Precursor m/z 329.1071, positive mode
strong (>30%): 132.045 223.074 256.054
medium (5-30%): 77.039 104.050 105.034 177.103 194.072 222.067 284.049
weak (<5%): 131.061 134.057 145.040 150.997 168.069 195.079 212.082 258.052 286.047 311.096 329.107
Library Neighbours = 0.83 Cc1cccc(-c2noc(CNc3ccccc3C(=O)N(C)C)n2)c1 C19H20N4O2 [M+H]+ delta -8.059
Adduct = [M+H]+
Candidate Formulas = C24H12N2 (-0.7 ppm), C16H16N4O2S (+1.3 ppm), C8H15ClF2N8O2 (+7.2 ppm), C14H15F3N4S (+8.8 ppm); 73 CHNOPSFCl formulas within 10 ppm
Formula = C16H16N4O2S
Smiles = c1ccc(-c2noc(CNc3ccccc3C(=O)N(C)C)n2)s1
Instrument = Bruker timsTOF Pro 2
Collision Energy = stepped 20/40/60 eV
Ccs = 172.0
